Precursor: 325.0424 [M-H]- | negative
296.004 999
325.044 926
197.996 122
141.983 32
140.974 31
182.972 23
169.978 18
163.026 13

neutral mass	326.0492
formula	C14H15ClN2O3S
precursor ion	C14H14ClN2O3S-
fragments	296.004 C12H9ClN2O3S-; 197.996 C8H5ClNO3-; 141.983 C6H3ClO2-
smiles	CCOc1cc(C(=O)N(C)Cc2nccs2)cc(Cl)c1O
instrument	Bruker timsTOF Pro 2
collision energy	20/40/60 eV combined
ccs	176.9
